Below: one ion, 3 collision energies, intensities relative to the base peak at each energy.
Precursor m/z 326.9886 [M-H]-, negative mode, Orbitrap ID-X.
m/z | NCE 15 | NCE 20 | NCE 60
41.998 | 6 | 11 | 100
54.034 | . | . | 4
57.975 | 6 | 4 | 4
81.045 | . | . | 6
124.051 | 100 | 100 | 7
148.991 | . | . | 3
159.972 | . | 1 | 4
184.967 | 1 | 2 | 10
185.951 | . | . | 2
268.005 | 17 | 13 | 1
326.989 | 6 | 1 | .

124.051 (C5H6N3O-) dominates at low energy and 41.998 (CNO-) at high energy.
Fragmentation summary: 124.051 C5H6N3O-; 41.998 CNO-. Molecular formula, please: C12H10Cl2N4OS. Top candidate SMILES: Cn1nccc1C(=O)NC(=S)Nc1cc(Cl)cc(Cl)c1.
